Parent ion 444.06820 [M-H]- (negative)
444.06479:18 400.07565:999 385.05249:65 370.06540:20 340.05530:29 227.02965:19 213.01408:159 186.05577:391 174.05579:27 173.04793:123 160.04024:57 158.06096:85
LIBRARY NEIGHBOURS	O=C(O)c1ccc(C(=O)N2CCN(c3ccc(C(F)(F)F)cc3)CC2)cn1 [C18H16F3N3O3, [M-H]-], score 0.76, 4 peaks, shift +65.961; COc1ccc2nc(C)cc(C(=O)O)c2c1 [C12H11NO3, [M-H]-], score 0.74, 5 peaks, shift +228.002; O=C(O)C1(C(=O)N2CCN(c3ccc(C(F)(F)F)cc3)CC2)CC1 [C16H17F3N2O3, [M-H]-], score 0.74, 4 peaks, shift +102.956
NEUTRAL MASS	445.0749
FORMULA	C20H13F6NO4
FRAGMENTS	213.01408 C8H3F6-; 186.05577 C11H8NO2-; 173.04793 C10H7NO2-; 160.04024 C9H6NO2-; 158.06096 C10H8NO-
SMILES	COc1cc(C=C(C#N)C(=O)O)ccc1OCc1ccc(C(F)(F)F)cc1C(F)(F)F
NAME	PROTAC ERRalpha ligand 2
INSTRUMENT	Orbitrap ID-X
COLLISION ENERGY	NCE 15
